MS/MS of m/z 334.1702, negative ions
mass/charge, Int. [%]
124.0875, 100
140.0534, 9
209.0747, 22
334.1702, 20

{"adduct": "[M-H]-", "formula": "C16H25N5OS", "smiles": "CCc1cc(NC(=O)NC(C)c2nc(C(C)(C)C)cs2)n(C)n1", "instrument": "Orbitrap ID-X", "collision_energy": "NCE 20"}
